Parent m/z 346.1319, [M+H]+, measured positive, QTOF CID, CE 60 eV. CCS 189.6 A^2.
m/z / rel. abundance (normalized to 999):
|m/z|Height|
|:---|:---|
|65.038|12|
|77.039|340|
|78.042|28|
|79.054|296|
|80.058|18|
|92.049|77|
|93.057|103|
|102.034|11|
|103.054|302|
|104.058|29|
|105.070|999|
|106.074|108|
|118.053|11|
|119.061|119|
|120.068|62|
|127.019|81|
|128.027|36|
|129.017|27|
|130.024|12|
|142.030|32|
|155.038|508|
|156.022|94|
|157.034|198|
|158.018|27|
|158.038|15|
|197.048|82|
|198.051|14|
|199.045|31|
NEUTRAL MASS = 345.1244
PRECURSOR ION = C18H21ClN3O2+
FRAGMENTS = 197.048 C9H10ClN2O+, 156.022 C7H7ClNO+, 155.038 C7H8ClN2+, 119.061 C7H7N2+, 105.070 C8H9+, 103.054 C8H7+, 79.054 C6H7+, 77.039 C6H5+
DIAGNOSTIC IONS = 77.039 = phenyl
FORMULA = C18H20ClN3O2
RDBE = 10
GROUPS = amide; aniline nitrogen; benzene ring; aryl chloride
SMILES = CC(=O)Nc1ccc(NCC(=O)NC(C)c2ccccc2)c(Cl)c1
